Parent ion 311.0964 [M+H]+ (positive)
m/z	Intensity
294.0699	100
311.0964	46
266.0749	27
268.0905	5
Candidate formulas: C16H14N4OS (+0.9 ppm), C11H18O10 (-2.8 ppm), C7H14F4N4O5 (-2.9 ppm); 29 CHNOPSFCl formulas within 5 ppm. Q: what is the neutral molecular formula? C16H14N4OS. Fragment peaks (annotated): 294.0699 C16H12N3OS+; 268.0905 C15H14N3S+; 266.0749 C15H12N3S+. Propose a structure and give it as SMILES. N#Cc1c(SCC(N)=O)nc2c(c1-c1cccnc1)CCC2. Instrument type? Orbitrap ID-X. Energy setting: NCE 20%.
